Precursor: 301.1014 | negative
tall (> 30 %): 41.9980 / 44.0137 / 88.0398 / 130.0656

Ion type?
[M-H]-
Formula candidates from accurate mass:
C16H18N2O2S (-0.7 ppm), C13H22ClF3S (+1.3 ppm), C11H18F4N2OS (+3.6 ppm); 25 CHNOPSFCl formulas within 5 ppm
What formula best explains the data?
C16H18N2O2S
Enter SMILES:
Cc1ccc(CNC(=O)NC2c3ccccc3CC2O)s1
MS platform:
Orbitrap ID-X
CE:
NCE 60%
